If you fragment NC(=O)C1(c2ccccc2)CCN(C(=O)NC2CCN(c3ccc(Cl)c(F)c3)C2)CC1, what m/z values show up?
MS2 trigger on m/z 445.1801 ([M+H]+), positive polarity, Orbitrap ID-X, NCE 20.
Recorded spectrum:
large: m/z 205.1336 [C12H17N2O+]
medium: m/z 160.1120 [C11H14N+], 188.1070 [C12H14NO+], 203.1179 [C12H15N2O+], 241.0539 [C11H11ClFN2O+], 445.1794 [C23H27ClFN4O2+]
